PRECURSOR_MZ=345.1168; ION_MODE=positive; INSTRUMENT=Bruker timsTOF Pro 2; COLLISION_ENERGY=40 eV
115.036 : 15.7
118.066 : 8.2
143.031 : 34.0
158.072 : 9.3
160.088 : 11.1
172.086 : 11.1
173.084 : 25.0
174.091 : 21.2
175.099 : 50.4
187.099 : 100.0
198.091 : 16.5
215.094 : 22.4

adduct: [M+H]+
formula: C17H14F2N4O2
fragments: 143.031 C7H5F2O+; 118.066 C8H8N+; 115.036 C6H5F2+
groups: amide; benzene ring; aryl fluoride
smiles: Cn1cnnc1-c1ccccc1NC(=O)COc1ccc(F)cc1F
